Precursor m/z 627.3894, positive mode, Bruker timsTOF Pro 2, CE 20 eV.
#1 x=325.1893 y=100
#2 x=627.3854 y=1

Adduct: [2M+Na]+
Neutral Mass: 302.1994
Formula: C18H26N2O2
